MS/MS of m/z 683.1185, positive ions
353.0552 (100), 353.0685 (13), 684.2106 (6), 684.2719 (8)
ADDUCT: [2M+Na]+
FORMULA: C14H13F3N2O2S
RDBE: 8
INSTRUMENT: Bruker timsTOF Pro 2
COLLISION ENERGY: 20 eV
CCS: 233.7
